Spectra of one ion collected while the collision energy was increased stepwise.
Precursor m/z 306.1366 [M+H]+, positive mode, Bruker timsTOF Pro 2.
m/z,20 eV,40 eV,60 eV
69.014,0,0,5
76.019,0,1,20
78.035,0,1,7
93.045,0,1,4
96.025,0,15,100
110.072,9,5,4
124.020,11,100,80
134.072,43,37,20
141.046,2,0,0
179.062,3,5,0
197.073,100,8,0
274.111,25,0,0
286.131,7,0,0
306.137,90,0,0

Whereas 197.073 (C9H10FN2O2+) is the most intense fragment under gentle conditions, 96.025 (C5H3FN+) prevails under harsh ones.
Fragments	274.111 C13H13FN5O+, 197.073 C9H10FN2O2+, 124.020 C6H3FNO+, 96.025 C5H3FN+
Formula	C14H16FN5O2
Name	3-fluoro-4-[(2S,4R)-4-methoxy-2-(3-methyl-1H-1,2,4-triazol-5-yl)pyrrolidine-1-carbonyl]pyridine
Smiles	COC1CC(c2nc(C)n[nH]2)N(C(=O)c2ccncc2F)C1
